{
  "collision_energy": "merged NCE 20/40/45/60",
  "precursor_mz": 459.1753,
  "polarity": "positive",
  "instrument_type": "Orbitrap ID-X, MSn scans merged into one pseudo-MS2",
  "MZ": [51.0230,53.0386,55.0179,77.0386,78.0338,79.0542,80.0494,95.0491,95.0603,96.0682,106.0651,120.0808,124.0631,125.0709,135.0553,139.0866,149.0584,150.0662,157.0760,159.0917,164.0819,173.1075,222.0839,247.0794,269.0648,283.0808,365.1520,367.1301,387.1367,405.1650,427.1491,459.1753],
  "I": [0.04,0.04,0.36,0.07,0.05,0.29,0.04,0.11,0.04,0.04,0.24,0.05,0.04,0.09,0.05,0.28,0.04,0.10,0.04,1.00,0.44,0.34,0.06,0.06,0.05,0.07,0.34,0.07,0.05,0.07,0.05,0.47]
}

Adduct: [M+H]+
Neutral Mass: 458.1678
Formula: C22H21F3N6O2
Diagnostic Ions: 77.0386 = phenyl
Class: Benzenoids > Benzene and substituted derivatives > Anilides
Smiles: c1cc(Nc2nc(Nc3cc(OC)ncc3C)ncc2C(F)(F)F)c(NC(=O)C=C)cc1C
